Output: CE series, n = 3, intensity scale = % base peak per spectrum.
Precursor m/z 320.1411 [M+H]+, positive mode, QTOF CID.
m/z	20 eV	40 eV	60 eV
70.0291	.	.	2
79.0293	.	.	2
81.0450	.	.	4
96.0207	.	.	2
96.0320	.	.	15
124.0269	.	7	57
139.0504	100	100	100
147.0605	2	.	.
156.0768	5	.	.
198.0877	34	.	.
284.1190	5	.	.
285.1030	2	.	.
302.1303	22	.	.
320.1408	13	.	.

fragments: 302.1303 C16H17FN3O2+, 198.0877 C8H12N3O3+, 139.0504 C6H7N2O2+, 124.0269 C5H4N2O2+, 96.0320 C4H4N2O+
formula: C16H18FN3O3
smiles: COc1cc(C(=O)N2CC(O)CC2c2cccc(F)c2)nn1C
name: 5-(3-fluorophenyl)-1-(5-methoxy-1-methyl-1H-pyrazole-3-carbonyl)pyrrolidin-3-ol
